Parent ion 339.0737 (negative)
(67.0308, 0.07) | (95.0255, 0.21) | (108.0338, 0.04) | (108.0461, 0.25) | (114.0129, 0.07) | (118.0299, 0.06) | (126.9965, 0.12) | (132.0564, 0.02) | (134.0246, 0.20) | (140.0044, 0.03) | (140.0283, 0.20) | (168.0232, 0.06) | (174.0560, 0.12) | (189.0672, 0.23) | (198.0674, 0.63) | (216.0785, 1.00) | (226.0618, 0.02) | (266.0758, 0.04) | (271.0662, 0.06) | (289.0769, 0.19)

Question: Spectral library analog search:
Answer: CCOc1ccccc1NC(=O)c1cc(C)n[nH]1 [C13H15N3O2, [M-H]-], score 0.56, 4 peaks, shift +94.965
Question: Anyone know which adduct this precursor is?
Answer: [M-H]-
Question: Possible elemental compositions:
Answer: C14H14F2N4O2S (+1.2 ppm), C17H19ClFO2P (+4.3 ppm), C19H14ClFN2O (+9.1 ppm), C11H15ClF6N2O (+9.6 ppm); 100 CHNOPSFCl formulas within 10 ppm
Question: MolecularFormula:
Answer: C14H14F2N4O2S
Question: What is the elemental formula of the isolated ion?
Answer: C14H13F2N4O2S-
Question: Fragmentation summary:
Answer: 289.0769 C13H13N4O2S-; 189.0672 C10H9N2O2-; 140.0283 C5H6N3S-; 134.0246 C7H4NO2-; 95.0255 C4H3N2O-
Question: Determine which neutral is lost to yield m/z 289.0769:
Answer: CF2
Question: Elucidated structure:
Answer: C1CN(c2ccccc2OC(F)F)C(=O)C1Nc1nc(C)ns1
Question: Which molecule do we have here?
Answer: 1-[2-(difluoromethoxy)phenyl]-3-[(3-methyl-1,2,4-thiadiazol-5-yl)amino]pyrrolidin-2-one
Question: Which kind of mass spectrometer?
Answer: Bruker timsTOF Pro 2
Question: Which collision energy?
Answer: 40 eV
Question: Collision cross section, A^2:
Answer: 176.0
